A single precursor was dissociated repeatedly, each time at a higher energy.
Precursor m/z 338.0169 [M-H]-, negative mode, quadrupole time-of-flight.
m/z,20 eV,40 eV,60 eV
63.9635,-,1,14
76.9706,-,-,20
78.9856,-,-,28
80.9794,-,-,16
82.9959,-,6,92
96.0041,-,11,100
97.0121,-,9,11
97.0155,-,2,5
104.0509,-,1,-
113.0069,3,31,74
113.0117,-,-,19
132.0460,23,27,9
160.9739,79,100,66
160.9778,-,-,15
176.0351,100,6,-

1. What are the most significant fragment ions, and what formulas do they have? 176.0351 C9H6NO3-, 160.9739 C5H5O2S2-, 132.0460 C8H6NO-, 113.0069 C5H5OS-, 82.9959 C4H3S-, 80.9794 C4HS-, 78.9856 CH3O2S-, 76.9706 CHO2S-
2. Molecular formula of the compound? C14H13NO5S2
3. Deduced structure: CS(=O)(=O)c1ccsc1C(=O)NCc1cccc(C(=O)O)c1
